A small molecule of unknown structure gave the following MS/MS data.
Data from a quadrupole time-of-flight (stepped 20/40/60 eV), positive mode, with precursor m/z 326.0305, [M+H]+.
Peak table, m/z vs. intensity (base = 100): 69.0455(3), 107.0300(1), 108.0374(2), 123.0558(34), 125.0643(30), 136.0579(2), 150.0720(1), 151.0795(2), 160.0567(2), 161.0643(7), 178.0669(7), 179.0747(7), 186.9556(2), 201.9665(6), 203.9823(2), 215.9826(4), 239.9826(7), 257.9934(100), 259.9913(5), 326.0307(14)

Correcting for [M+H]+, the parent compound comes out at 326.0305 - 1.0073 = 325.0232 Da.
Allowing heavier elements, C13H13BrFN3O fits at +1.9 ppm (RDBE 8).
Annotated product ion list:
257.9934 C10H10BrFNO+, loss of C3H4N2
239.9826 C10H8BrFN+, loss of C3H6N2O
179.0747 C10H10FNO+, loss of C3H4BrN2
178.0669 C10H9FNO+, loss of C3H5BrN2
161.0643 C10H8FN+, loss of C3H6BrN2O
125.0643 C7H8FN+, loss of C6H6BrN2O
123.0558 C6H7N2O+, loss of C7H7BrFN
These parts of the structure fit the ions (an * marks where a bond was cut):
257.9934 *CCC(=O)Nc1cc(Br)c(F)cc1C
179.0747 *CCC(=O)Nc1cc(*)c(F)cc1C
178.0669 *CCC(=O)Nc1cc(*)c(F)cc1C
125.0643 *Nc1cc(*)c(F)cc1C
All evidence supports C13H13BrFN3O with the connectivity Fc1cc(C)c(NC(=O)CCn2cccn2)cc1Br.
